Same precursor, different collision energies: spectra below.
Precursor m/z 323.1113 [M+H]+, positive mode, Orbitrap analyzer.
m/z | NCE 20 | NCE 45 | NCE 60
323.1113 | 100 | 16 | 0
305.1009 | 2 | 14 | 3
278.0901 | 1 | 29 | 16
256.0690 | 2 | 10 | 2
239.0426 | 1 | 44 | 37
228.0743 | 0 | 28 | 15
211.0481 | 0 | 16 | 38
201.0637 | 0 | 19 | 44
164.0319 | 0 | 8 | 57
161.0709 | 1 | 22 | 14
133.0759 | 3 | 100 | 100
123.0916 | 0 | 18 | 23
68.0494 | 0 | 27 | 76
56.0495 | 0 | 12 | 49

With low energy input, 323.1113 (C15H14F3N4O+) is the prominent product ion; with high energy input, 133.0759 (C8H9N2+) is.
Fragments	305.1009 C15H12F3N4+, 161.0709 C9H9N2O+, 133.0759 C8H9N2+, 123.0916 C7H11N2+
Formula	C15H13F3N4O
Smiles	O=c1[nH]c(C2CC2)nc2c1CN(c1ccc(C(F)(F)F)cn1)C2
